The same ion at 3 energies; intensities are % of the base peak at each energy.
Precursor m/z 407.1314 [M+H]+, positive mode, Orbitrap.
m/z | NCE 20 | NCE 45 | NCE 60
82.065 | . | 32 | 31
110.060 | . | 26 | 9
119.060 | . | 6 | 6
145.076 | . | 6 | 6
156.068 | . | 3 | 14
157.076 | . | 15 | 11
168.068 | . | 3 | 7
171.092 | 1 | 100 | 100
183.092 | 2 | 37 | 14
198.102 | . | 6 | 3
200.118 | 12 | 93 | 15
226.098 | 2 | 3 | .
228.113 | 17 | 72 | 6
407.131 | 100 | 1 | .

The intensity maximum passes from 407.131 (C22H17F2N4O2+) at low energy to 171.092 (C11H11N2+) at high energy.
FRAGMENTS	228.113 C13H14N3O+; 200.118 C12H14N3+; 183.092 C12H11N2+; 171.092 C11H11N2+; 157.076 C10H9N2+; 156.068 C10H8N2+; 110.060 C6H8NO+; 82.065 C5H8N+
FORMULA	C22H16F2N4O2
SMILES	C#Cc1cc(F)c(NC(=O)C(=O)N2CC=C(c3c[nH]c4ncccc34)CC2)c(F)c1
